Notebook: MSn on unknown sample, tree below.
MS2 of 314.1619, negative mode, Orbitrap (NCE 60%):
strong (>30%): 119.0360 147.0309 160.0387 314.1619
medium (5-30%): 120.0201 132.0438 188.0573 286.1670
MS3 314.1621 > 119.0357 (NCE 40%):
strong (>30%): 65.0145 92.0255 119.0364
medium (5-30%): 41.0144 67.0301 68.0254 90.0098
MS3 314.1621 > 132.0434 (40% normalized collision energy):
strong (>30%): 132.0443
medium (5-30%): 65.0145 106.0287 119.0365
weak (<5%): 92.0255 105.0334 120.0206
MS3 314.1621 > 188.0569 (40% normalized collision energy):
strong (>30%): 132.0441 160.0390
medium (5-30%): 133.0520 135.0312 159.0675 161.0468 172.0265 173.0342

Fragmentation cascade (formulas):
C16H20N5O2- -(C11H17NO2)-> C5H3N4-
C16H20N5O2- -(C10H16NO2)-> C6H4N4-
C16H20N5O2- -(C8H14O)-> C8H6N5O-
1. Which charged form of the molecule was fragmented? [M-H]-
2. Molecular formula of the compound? C16H21N5O2
3. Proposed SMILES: CC(C)(C)C1CCN(C(=O)c2nc3cncnc3[nH]c2=O)CC1
